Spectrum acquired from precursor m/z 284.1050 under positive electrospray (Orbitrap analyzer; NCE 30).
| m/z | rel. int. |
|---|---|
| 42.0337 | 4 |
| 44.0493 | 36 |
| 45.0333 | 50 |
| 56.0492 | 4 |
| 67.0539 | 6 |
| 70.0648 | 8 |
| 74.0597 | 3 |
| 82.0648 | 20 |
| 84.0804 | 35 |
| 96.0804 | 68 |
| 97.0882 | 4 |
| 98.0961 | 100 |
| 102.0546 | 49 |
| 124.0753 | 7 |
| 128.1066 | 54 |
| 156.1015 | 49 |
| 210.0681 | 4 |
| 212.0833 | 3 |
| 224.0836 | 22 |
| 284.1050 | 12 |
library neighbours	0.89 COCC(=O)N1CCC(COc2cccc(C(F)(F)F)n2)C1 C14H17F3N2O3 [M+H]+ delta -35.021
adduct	[M+H]+
candidate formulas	C14H18ClNO3 (+0.7 ppm), C12H20ClF2NS (+1.5 ppm), C13H10FN7 (-1.6 ppm), C10H19FNO5P (-2.7 ppm), C11H19ClFNO4 (-3.3 ppm); 16 CHNOPSFCl formulas within 5 ppm
formula	C14H18ClNO3
precursor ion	C14H19ClNO3+
fragments	128.1066 C7H14NO+, 98.0961 C6H12N+, 96.0804 C6H10N+
smiles	c1cccc(OC2CCN(C(=O)COC)CC2)c1Cl
